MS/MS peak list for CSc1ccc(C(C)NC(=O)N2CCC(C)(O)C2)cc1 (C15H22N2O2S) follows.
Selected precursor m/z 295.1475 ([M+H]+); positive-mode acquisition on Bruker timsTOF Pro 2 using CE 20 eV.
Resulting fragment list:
+++ (>30%): 151.058 [C9H11S+]
++ (5-30%): 84.081 [C5H10N+] / 128.071 [C6H10NO2+] / 145.097 [C6H13N2O2+] / 171.113 [C8H15N2O2+]
+ (<5%): 127.087 [C6H11N2O+] / 295.148 [C15H23N2O2S+]
